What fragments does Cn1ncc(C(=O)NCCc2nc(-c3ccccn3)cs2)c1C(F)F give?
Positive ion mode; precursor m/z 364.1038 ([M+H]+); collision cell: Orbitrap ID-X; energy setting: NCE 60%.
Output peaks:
>30%	136.0214 189.0480
5-30%	159.0363
<5%	135.0136
